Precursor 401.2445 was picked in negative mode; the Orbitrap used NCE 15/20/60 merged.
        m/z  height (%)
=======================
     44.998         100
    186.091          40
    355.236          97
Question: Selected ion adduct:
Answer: [M+HCOO]-
Question: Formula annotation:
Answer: C22H32N2O2
Question: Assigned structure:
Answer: CC(C)C1CCC(C(=O)NC(Cc2ccccc2)C(=O)NC2CC2)CC1
